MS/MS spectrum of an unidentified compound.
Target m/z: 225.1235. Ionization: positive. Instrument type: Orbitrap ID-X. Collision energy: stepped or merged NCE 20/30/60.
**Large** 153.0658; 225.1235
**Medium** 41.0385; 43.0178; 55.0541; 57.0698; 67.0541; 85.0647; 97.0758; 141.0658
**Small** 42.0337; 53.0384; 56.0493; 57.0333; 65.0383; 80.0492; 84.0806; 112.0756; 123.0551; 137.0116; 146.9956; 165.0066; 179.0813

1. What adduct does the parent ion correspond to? [M+H]+
2. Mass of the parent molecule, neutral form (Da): 224.1161
3. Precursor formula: C11H17N2O3+
4. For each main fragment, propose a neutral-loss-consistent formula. 153.0658 C7H9N2O2+; 141.0658 C6H9N2O2+; 97.0758 C5H9N2+; 85.0647 C5H9O+; 67.0541 C5H7+; 57.0698 C4H9+; 55.0541 C4H7+; 43.0178 C2H3O+
5. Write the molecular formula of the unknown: C11H16N2O3
6. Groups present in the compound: carboxylic acid, pyrazole
7. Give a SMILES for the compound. c1(C(=O)O)c(C)nn(C2CCOCC2)c1C
